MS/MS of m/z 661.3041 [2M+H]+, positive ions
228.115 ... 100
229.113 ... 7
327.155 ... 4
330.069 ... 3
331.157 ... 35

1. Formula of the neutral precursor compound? C20H18N4O
2. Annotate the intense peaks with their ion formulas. 331.157 C20H19N4O+, 228.115 C13H14N3O+
3. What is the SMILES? CN1CCN(C(=O)c2cnc(-c3ccccc3)nc2)c2ccccc21
4. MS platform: Bruker timsTOF Pro 2
5. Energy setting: 40 eV
